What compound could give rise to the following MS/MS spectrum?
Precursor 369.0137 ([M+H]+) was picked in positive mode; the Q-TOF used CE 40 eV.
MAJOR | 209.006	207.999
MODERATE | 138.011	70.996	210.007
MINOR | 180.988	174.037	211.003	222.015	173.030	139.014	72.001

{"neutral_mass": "368.0056", "precursor_ion": "C15H14ClN2O3S2+", "fragments": "207.999 C10H7ClNS+", "formula": "C15H13ClN2O3S2", "rdbe": "10", "groups": "benzene ring, thiazole, aryl chloride", "smiles": "Cc1cc(CS(=O)(=O)Cc2csc(-c3ccccc3Cl)n2)on1"}
